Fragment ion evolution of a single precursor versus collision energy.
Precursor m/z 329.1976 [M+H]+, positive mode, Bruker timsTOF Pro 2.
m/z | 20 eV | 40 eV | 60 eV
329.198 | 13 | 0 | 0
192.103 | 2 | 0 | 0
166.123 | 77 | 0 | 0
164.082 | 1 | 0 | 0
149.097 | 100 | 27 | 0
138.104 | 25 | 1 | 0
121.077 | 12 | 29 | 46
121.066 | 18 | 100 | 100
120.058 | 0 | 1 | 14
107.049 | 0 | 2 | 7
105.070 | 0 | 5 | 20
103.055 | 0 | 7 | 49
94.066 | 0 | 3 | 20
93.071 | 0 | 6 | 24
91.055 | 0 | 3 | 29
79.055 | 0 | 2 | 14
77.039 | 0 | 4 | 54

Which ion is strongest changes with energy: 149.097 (C10H13O+) at the low end, 121.066 (C8H9O+) at the high end.
Q: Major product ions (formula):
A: 166.123 C10H16NO+, 149.097 C10H13O+, 138.104 C7H12N3+, 121.077 C7H9N2+, 121.066 C8H9O+, 120.058 C6H6N3+, 105.070 C8H9+, 103.055 C8H7+
Q: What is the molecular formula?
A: C18H24N4O2
Q: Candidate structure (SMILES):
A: N(CCc1ccccc1OCC)C(=O)NC1CCc2cn[nH]c2C1
Q: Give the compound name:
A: 1-[2-(2-ethoxyphenyl)ethyl]-3-(4,5,6,7-tetrahydro-1H-indazol-6-yl)urea
